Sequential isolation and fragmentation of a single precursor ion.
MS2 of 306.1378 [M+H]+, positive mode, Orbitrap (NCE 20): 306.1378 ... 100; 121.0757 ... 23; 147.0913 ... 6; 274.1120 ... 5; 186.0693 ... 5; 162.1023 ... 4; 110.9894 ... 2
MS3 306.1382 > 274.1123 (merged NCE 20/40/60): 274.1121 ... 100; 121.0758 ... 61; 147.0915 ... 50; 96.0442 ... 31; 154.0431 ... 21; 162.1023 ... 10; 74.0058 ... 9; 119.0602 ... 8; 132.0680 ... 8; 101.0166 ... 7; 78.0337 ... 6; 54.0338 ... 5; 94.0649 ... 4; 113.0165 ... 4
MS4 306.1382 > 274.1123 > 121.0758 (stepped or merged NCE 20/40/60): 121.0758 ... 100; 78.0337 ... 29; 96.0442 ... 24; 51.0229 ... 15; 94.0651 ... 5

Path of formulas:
C14H20N5OS+ -(CH4O)-> C13H16N5S+ -(C6H7N3S)-> C7H9N2+
Molecular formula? C14H19N5OS
Proposed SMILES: n1sc(N2CCN(c3ccccn3)CC2)nc1CCOC
